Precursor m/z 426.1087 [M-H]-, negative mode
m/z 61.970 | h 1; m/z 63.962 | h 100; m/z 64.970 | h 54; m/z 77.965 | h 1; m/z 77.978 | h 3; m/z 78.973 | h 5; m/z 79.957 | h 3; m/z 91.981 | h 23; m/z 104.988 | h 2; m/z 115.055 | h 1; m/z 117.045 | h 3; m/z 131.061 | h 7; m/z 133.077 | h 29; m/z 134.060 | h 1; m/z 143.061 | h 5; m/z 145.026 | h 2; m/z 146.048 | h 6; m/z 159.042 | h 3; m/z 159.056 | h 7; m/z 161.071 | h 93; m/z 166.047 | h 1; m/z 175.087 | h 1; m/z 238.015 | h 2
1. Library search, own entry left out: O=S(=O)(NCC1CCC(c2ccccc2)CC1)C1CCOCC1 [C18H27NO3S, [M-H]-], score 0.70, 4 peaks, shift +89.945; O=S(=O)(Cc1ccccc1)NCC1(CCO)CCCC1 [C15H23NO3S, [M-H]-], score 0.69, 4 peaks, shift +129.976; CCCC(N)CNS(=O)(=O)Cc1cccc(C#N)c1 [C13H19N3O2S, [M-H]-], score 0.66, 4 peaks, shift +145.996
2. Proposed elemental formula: C19H20F3N3O3S
3. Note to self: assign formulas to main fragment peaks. 161.071 C9H9N2O-; 64.970 HO2S-; 63.962 O2S-
4. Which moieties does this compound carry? sulfonamide, benzene ring, furan, pyrazole, trifluoromethyl
5. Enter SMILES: Cc1nn(CCNS(=O)(=O)Cc2ccc(C(F)(F)F)cc2)c(C)c1-c1ccco1
6. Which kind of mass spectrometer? Orbitrap ID-X
7. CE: NCE 60%
